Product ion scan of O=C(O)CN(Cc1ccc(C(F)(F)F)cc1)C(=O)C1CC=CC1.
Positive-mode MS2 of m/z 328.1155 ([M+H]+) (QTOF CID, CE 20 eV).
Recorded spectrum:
67.0553(0.11); 95.0497(0.11); 159.0423(0.15); 188.0690(0.11); 234.0747(1.00); 328.1161(0.08).
